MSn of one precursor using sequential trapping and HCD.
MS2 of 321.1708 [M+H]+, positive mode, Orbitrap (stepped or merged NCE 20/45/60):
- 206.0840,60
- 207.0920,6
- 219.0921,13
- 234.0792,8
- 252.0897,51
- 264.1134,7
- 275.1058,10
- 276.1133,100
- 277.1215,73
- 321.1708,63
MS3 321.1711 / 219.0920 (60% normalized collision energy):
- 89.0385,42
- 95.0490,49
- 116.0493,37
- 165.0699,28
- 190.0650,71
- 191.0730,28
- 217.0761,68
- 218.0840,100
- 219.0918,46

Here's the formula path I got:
C19H21N4O+, minus C4H10N2O gives C15H11N2+
FORMULA: C19H20N4O
SMILES: CN(C)Cc1ccc(-c2nc3cccc4c3n2CCNC4=O)cc1
